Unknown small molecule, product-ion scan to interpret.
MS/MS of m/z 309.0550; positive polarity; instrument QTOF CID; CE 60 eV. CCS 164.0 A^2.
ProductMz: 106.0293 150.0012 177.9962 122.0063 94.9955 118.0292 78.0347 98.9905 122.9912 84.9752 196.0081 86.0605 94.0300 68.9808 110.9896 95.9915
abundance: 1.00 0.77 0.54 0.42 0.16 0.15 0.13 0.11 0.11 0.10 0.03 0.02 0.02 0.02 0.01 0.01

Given [M+H]+, one obtains M = 309.0550 - 1.0073 = 308.0477 Da.
Elemental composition C13H12N2O5S (+3.3 ppm, RDBE 9), picked from 83 formulas within 10 ppm.
Major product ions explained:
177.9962 C8H4NO2S+, loss of C5H9NO3
150.0012 C7H4NOS+, loss of C6H9NO4
122.0063 C6H4NS+, loss of C7H9NO5
Here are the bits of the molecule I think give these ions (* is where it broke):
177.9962 *C(=O)c1csc(-c2ccoc2)n1
150.0012 *c1csc(-c2ccoc2)n1
Compound: O=C(O)C1CN(C(=O)c2csc(-c3ccoc3)n2)CCO1; Formula: C13H12N2O5S
